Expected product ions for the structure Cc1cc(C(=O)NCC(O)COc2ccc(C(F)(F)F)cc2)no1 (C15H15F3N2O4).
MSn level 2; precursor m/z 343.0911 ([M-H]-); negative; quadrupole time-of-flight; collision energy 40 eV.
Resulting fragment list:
82.029/26 C4H4NO- | 82.031/6 | 161.022/100 C7H4F3O-
